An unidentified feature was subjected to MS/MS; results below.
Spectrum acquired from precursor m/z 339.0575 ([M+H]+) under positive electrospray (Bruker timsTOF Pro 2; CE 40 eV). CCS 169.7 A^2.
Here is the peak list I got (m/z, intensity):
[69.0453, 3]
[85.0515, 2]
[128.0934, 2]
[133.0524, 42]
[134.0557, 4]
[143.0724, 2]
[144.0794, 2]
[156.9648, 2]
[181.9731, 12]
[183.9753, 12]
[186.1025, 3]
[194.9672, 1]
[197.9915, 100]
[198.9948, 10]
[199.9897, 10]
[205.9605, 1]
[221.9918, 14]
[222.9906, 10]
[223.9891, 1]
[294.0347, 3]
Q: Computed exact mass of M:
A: 338.0491
Q: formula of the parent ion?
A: C12H16BrN6O+
Q: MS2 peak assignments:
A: 294.0347 C11H13BrN5+, 221.9918 C10H9BrN+, 197.9915 C8H9BrN+, 183.9753 C7H7BrN+, 181.9731 C8H7Br+
Q: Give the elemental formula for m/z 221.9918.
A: C10H9BrN+
Q: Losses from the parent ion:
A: CH3NO (formamide (or NH3 + CO)) to 294.0347
Q: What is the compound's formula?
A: C12H15BrN6O
Q: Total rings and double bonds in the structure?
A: 8
Q: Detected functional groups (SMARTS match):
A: amide, tertiary amine, benzene ring, aryl bromide
Q: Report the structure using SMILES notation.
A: CN(Cc1nnn(C)n1)C(C(N)=O)c1cccc(Br)c1
